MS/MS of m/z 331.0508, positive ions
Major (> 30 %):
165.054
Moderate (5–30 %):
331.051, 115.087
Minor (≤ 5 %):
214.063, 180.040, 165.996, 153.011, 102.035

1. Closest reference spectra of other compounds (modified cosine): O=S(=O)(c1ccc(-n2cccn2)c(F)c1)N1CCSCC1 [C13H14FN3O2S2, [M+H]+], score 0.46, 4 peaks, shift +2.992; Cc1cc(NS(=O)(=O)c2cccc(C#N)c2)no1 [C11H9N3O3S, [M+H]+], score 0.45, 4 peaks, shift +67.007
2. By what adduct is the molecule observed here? [M+H]+
3. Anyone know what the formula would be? C14H10N4O4S
4. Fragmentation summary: 165.996 C7H4NO2S+
5. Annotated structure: Cc1occc1-c1nnc(NS(=O)(=O)c2cccc(C#N)c2)o1
6. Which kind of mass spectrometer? Bruker timsTOF Pro 2
7. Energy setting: 20 eV
8. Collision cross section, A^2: 176.6
